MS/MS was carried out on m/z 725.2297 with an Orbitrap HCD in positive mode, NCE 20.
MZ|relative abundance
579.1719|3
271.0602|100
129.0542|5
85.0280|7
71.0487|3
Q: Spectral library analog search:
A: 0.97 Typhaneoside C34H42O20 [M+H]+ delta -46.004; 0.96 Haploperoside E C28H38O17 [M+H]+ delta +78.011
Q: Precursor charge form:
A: [M+H]+
Q: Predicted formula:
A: C33H40O18
Q: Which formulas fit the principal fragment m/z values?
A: 271.0602 C15H11O5+; 129.0542 C6H9O3+; 85.0280 C4H5O2+; 71.0487 C4H7O+
Q: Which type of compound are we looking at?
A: Phenylpropanoids and polyketides > Flavonoids > Flavonoid glycosides
Q: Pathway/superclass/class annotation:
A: Shikimates and Phenylpropanoids > Flavonoids
Q: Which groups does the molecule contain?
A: phenol; alcohol; glycoside; benzene ring
Q: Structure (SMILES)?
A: CC1OC(OCC2OC(Oc3cc(O)c4c(=O)cc(-c5ccc(O)cc5)oc4c3)C(OC3OC(C)C(O)C(O)C3O)C(O)C2O)C(O)C(O)C1O
Q: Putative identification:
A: Ligustroflavone
Q: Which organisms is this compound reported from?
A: Ligustrum vulgare
